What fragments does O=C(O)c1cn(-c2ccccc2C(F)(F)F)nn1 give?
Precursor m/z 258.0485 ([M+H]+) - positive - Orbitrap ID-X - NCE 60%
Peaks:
strong (>30%): 114.0335 145.0257 [C7H4F3+]
medium (5-30%): 172.0347 154.0397 [C9H4N3+] 170.0234 68.9968 166.0460 164.0304
